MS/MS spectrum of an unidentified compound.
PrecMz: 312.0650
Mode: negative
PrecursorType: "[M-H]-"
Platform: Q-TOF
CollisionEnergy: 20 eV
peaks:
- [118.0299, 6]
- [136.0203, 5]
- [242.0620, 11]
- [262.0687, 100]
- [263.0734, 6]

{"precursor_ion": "C15H10F4NO2-", "formula": "C15H11F4NO2", "rdbe": "9", "name": "2-(difluoromethoxy)-N-[(2,4-difluorophenyl)methyl]benzamide", "smiles": "O=C(NCc1ccc(F)cc1F)c1ccccc1OC(F)F"}
